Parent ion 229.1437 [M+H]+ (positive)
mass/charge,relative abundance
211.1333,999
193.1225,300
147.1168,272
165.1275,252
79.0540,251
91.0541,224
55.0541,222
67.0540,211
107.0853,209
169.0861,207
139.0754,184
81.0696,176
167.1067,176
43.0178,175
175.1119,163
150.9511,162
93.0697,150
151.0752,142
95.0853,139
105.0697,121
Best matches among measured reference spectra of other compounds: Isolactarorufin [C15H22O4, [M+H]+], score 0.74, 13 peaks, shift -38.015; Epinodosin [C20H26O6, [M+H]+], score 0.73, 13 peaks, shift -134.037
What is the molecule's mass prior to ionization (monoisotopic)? 228.1362
Candidate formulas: C12H20O4 (+1.2 ppm), C13H16N4 (-4.7 ppm)
Identify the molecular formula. C12H20O4
Report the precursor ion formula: C12H21O4+
Mass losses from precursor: H2O (water) to 211.1333, H4O2 (two waters) to 193.1225
Compound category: Lipids and lipid-like molecules > Fatty Acyls > Fatty alcohols
Structure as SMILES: CC1=C(CCCCC(O)C(C)O)COC1=O
MS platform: Orbitrap ID-X
Collision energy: merged NCE 15/20/60
